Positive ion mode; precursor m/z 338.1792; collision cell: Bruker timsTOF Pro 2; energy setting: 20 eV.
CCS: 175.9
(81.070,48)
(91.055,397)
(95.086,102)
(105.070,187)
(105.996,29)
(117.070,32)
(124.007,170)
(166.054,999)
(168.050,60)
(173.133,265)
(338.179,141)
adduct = [M+H]+
candidate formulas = C13H22F3N5O2 (-1.9 ppm), C18H27NO3S (+2.3 ppm), C14H27NO8 (-5.2 ppm); 29 CHNOPSFCl formulas within 10 ppm
formula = C18H27NO3S
smiles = CC(C)S(=O)(=O)CC(=O)NC1CCCCC1Cc1ccccc1
